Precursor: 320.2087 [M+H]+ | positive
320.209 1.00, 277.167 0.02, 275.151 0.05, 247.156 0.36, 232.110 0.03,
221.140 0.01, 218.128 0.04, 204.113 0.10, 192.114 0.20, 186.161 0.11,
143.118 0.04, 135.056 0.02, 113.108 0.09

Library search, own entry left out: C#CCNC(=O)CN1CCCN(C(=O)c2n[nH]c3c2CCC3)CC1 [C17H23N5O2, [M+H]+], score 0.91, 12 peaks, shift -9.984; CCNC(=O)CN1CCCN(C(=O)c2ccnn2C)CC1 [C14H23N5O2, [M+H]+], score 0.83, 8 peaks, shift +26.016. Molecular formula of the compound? C16H25N5O2. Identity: 2-(4-{1H,4H,5H,6H-cyclopenta[c]pyrazole-3-carbonyl}-1,4-diazepan-1-yl)-N-ethylacetamide. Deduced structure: CCNC(=O)CN1CCCN(C(=O)c2n[nH]c3c2CCC3)CC1. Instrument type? Bruker timsTOF Pro 2. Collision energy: 20 eV. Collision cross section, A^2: 179.8.
